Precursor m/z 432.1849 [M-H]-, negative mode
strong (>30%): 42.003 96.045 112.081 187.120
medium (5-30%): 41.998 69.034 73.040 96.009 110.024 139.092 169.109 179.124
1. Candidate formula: C15H27N7O8
2. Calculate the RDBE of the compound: 6
3. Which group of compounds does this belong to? Organic acids and derivatives > Carboxylic acids and derivatives > Amino acids, peptides, and analogues
4. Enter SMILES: NC(N)=NCCCC(N)C(=O)NCC(=O)NC(CC(=O)O)C(=O)NC(CO)C(=O)O
5. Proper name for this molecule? Arg-gly-asp-ser
6. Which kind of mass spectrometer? Orbitrap ID-X
7. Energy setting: 60% (normalized)
